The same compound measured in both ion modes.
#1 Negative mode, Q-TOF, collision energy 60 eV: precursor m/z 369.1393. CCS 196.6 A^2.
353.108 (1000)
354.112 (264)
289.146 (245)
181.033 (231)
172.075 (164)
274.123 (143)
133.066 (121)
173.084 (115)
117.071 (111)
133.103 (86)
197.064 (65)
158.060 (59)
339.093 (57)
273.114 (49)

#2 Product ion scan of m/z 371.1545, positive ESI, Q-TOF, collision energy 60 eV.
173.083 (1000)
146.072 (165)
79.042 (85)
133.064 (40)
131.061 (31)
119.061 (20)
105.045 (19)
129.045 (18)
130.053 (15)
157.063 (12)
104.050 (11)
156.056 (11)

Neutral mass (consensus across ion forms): 370.1466 from 369.1393 as [M-H]-, 370.1472 from 371.1545 as [M+H]+
- Top-ranked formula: C19H22N4O2S
- Product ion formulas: from the [M-H]- precursor, 353.108 C18H17N4O2S-; 181.033 C9H9O2S-; 173.084 C9H9N4-; 133.103 C10H13-; 117.071 C9H9-
- Library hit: 4-tert-butyl-N-[1-methyl-3-(pyridin-4-yl)-1H-pyrazol-5-yl]benzene-1-sulfonamide
- Structure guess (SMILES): c1cnccc1-c1cc(NS(=O)(=O)c2ccc(C(C)(C)C)cc2)n(C)n1
